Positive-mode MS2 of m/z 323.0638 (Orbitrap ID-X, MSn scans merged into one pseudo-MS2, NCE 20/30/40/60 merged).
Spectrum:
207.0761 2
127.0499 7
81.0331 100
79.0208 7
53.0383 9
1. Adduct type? [M+H]+
2. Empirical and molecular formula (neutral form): C10H15N2O8P
3. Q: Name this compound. 5'-Thymidylic acid
4. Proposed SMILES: Cc1cn(C2CC(O)C(COP(=O)(O)O)O2)c(=O)[nH]c1=O
5. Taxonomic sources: Homo sapiens, Escherichia coli
